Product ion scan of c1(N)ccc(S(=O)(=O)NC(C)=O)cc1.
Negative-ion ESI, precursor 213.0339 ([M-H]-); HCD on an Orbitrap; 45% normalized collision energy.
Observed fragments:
41.998 = 61%
58.029 = 67%
63.962 = 27%
79.957 = 36%
79.981 = 19%
92.050 = 12%
107.037 = 16%
108.045 = 50%
120.984 = 9%
156.012 = 42%
171.023 = 100%
195.023 = 39%
213.033 = 19%
